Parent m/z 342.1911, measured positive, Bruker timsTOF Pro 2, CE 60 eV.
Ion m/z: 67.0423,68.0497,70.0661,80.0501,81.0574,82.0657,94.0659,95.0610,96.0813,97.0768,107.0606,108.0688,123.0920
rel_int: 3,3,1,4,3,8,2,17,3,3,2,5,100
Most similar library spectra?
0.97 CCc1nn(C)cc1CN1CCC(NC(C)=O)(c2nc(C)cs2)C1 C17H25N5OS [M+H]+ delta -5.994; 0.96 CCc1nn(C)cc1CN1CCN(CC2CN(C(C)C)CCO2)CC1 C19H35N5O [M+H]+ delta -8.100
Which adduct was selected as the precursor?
[M+H]+
State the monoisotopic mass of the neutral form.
341.1827
Which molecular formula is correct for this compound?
C16H22F3N5
Which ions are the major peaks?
123.0920 C7H11N2+, 95.0610 C5H7N2+, 82.0657 C5H8N+, 80.0501 C5H6N+, 68.0497 C4H6N+
functional_groups:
tertiary amine, piperidine, imidazole, pyrazole, trifluoromethyl
SMILES:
CCc1nn(C)cc1CN1CCCC(c2ncc(C(F)(F)F)[nH]2)C1
